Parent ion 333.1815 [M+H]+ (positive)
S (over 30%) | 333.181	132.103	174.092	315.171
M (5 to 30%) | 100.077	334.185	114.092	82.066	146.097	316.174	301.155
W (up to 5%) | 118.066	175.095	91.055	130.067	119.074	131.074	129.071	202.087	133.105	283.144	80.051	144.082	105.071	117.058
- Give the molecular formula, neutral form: C18H24N2O4
- Do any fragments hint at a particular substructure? 91.055 = benzyl/tropylium
- Deduced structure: O=C(Cc1cccc(N2CCCC2=O)c1)N1CC(OC)CC1CO
- Instrument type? Bruker timsTOF Pro 2
- Collision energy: stepped 20/40/60 eV
- Collision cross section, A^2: 175.3
